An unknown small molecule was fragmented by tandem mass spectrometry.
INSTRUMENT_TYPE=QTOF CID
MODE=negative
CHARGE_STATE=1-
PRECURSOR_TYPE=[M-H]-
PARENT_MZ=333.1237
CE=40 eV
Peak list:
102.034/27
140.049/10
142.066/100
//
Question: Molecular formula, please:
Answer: C20H18N2O3
Question: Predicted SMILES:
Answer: N#Cc1ccc(C2C(C(=O)O)CC(=O)N2CCc2ccccc2)cc1
